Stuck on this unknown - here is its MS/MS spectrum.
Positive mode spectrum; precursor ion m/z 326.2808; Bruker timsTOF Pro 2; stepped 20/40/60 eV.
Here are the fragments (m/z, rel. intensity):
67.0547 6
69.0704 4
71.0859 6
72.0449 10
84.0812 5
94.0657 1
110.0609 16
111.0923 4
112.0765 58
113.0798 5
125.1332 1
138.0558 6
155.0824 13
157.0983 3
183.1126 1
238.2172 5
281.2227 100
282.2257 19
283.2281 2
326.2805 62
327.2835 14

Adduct [M+H]+ -> M = 326.2808 - 1.0073 = 325.2735 Da
Within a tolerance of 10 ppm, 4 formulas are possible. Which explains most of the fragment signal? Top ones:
C18H35N3O2 +1.8 ppm, 84%
C11H32FN9O +6.6 ppm, 46%
C13H33F2N7 -9.3 ppm, 12%
C16H34F3N3 +9.3 ppm, 38%
No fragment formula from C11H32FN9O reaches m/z 157.0983, yet C18H35N3O2 explains it as C7H13N2O2+.
Fragment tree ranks C18H35N3O2 first (+1.8 ppm, RDBE 3).
Breaking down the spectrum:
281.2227 C16H29N2O2+, loss of dimethylamine or ethylamine (C2H7N)
238.2172 C15H28NO+, loss of C3H8N2O
155.0824 C7H11N2O2+, loss of C11H25N
138.0558 C7H8NO2+, loss of C11H28N2
112.0765 C6H10NO+, loss of C12H26N2O
110.0609 C6H8NO+, loss of C12H28N2O
72.0449 C3H6NO+, loss of C15H30N2O
71.0859 C5H11+, loss of C13H25N3O2
67.0547 C5H7+, loss of C13H29N3O2
Record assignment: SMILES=CC(C)CC(NC(=O)C1CCN(C(=O)N(C)C)CC1)C(C)(C)C; formula=C18H35N3O2
